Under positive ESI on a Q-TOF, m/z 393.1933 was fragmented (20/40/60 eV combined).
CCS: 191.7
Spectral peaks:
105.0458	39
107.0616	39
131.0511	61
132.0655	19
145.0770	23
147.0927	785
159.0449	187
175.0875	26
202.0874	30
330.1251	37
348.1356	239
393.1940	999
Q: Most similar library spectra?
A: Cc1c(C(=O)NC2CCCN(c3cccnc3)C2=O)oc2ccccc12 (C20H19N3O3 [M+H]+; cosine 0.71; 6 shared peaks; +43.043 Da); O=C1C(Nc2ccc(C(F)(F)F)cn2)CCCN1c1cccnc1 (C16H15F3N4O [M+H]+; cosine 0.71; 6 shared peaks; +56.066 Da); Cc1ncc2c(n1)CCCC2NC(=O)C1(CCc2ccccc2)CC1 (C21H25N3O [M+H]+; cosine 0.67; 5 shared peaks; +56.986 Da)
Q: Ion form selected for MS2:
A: [M+H]+
Q: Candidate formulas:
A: C12H22F6N8 (-2.9 ppm), C22H24N4O3 (+3.0 ppm), C17H33ClN4S2 (+6.4 ppm); 90 CHNOPSFCl formulas within 10 ppm
Q: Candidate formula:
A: C22H24N4O3
Q: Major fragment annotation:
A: 348.1356 C20H18N3O3+; 330.1251 C20H16N3O2+; 159.0449 C10H7O2+; 147.0927 C9H11N2+; 131.0511 C9H7O+; 107.0616 C6H7N2+; 105.0458 C6H5N2+
Q: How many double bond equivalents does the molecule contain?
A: 13
Q: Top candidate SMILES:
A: CN(C)Cc1c(C(=O)NC2CCCN(c3cccnc3)C2=O)oc2ccccc12
Q: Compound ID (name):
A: 3-[(dimethylamino)methyl]-N-[2-oxo-1-(pyridin-3-yl)piperidin-3-yl]-1-benzofuran-2-carboxamide
